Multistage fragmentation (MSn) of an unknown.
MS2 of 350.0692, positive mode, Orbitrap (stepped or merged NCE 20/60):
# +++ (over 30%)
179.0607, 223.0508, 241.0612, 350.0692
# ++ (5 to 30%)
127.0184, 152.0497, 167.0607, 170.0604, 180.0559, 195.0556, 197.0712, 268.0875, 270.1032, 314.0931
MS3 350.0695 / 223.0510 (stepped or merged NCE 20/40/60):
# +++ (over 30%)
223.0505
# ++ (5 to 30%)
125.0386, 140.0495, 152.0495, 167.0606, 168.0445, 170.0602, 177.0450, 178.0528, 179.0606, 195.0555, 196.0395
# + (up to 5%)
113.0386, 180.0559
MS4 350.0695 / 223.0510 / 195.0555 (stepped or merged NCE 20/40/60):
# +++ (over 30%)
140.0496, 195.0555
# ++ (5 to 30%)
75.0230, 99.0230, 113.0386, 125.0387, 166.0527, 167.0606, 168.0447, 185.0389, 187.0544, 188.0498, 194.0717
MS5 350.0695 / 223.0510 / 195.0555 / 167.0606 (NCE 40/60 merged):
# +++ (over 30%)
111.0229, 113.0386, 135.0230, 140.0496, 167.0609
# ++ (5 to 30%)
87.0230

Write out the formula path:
C19H13ClN3O2+, minus C6H6ClN gives C13H7N2O2+, minus CO gives C12H7N2O+, minus CO gives C11H7N2+
Q: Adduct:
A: [M+H]+
Q: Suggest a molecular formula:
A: C19H12ClN3O2
Q: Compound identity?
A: Silmitasertib
Q: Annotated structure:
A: O=C(O)c1ccc2c(c1)nc(Nc1cccc(Cl)c1)c1ccncc12
